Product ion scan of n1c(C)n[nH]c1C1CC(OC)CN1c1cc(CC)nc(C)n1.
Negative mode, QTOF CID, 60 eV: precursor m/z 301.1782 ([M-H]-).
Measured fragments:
MINOR [below 5%]: 96.0560 [C4H6N3-] / 134.0731 / 120.0567 [C6H6N3-] / 186.1024 [C11H12N3-]
INTERMEDIATE [5-30%]: 108.0545 [C5H6N3-] / 132.0597 / 93.0458 [C5H5N2-] / 82.0430 / 91.0289 [C5H3N2-]
DOMINANT [above 30% of base peak]: 121.0644 / 136.0888
